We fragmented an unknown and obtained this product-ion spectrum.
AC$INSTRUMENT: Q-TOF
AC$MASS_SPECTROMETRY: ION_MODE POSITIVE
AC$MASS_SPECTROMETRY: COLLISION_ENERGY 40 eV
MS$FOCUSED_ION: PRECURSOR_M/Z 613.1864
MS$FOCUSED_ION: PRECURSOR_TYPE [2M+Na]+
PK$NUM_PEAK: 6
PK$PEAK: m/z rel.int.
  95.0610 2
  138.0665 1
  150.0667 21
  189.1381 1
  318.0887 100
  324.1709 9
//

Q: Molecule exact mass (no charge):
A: 295.0991
Q: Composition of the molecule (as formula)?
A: C13H17N3O3S
Q: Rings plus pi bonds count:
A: 7
Q: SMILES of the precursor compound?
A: COc1ccc(S(=O)(=O)NC(C)c2cc[nH]n2)c(C)c1
